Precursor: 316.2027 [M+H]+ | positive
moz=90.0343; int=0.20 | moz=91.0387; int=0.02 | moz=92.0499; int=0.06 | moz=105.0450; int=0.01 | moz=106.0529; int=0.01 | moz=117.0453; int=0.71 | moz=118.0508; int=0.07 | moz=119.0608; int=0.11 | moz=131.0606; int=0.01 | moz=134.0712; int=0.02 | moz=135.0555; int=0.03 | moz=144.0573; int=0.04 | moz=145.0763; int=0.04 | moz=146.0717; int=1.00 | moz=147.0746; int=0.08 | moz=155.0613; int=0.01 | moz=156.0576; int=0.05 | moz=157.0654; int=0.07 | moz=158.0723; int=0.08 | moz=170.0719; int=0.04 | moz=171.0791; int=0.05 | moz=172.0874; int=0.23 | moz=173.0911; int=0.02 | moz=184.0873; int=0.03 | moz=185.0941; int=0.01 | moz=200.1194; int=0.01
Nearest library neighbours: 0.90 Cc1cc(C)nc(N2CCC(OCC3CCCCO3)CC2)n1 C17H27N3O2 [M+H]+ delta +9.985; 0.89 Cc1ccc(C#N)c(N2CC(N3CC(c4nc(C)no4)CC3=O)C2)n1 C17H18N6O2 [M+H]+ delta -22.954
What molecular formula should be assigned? C18H25N3O2
Can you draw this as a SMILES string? Cc1ccc(N2CCC(OCC3CCCCO3)CC2)nc1C#N
MS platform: Bruker timsTOF Pro 2
CE: 60 eV
Collision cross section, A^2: 168.8
